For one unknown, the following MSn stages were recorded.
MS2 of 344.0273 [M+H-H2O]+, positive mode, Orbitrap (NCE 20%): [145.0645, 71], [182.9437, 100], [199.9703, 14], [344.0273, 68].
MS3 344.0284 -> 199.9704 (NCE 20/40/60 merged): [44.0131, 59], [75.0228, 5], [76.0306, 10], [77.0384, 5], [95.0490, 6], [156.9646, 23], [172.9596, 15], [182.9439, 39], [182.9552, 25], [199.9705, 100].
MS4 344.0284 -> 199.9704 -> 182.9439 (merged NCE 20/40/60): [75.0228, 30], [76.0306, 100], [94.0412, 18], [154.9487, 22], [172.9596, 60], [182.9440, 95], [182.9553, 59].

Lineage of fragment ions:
C17H15BrNO2+ -(C10H8O)-> C7H7BrNO+ -(H3N)-> C7H4BrO+
Molecular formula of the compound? C17H16BrNO3
Output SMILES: O=C(NCC1(O)CCOc2ccccc21)c1cccc(Br)c1
